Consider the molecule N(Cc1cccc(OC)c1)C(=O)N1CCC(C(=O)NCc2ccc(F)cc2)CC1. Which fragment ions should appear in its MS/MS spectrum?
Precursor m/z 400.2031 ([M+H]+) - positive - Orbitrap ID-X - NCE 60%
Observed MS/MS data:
55.054 8 C4H7+, 56.050 19 C3H6N+, 67.054 6 C5H7+, 68.050 4 C4H6N+, 69.034 2 C4H5O+, 82.065 6 C5H8N+, 84.081 97 C5H10N+, 91.055 18 C7H7+, 94.065 14 C6H8N+, 95.049 5 C6H7O+, 109.045 95 C7H6F+, 112.076 100 C6H10NO+, 121.065 57 C8H9O+
